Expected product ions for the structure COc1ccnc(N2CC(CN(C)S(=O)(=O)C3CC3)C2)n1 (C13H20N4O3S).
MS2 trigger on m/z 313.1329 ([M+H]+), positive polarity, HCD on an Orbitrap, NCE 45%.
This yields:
30-100%	138.066 [C6H8N3O+], 150.066 [C7H8N3O+], 164.081 [C8H10N3O+], 165.089 [C8H11N3O+]
5-30%	109.039 [C5H5N2O+], 313.133 [C13H21N4O3S+]
0-5%	148.042 [C5H10NO2S+], 207.124 [C10H15N4O+]
